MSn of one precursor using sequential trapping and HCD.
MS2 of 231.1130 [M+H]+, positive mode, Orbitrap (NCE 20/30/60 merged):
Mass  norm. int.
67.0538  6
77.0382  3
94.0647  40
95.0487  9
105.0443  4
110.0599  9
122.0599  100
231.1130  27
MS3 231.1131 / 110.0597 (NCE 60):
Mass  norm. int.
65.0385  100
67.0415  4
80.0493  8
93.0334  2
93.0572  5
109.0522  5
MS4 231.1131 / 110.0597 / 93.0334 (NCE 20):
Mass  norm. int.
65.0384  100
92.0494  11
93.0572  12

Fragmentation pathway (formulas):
C13H15N2O2+, minus C7H7NO gives C6H8NO+, minus H3N gives C6H5O+
{"formula": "C13H14N2O2", "class": "Diphenylmethanes", "smiles": "Nc1ccc(O)c(Cc2cc(N)ccc2O)c1", "name": "2,2'-Methylenebis(4-aminophenol)"}
